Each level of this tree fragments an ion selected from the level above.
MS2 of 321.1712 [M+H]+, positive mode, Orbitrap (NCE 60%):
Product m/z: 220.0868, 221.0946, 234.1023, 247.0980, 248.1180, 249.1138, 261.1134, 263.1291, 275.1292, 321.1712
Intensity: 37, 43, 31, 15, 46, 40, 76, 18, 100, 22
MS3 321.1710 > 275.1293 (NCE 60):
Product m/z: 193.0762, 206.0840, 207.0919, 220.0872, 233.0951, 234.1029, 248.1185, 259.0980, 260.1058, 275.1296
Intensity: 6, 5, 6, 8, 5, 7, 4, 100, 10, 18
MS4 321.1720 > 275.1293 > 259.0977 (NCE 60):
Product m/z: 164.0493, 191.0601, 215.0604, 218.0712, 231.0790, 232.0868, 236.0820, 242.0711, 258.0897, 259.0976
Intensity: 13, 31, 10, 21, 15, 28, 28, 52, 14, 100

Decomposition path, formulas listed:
C19H21N4O+ -(C2H6O)-> C17H15N4+ -(CH4)-> C16H11N4+
Formula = C19H20N4O
Smiles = C1CN(c2cc3ccccc3c(-c3ccc(NC)nc3)n2)CCO1
Name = N-methyl-5-[3-(morpholin-4-yl)isoquinolin-1-yl]pyridin-2-amine
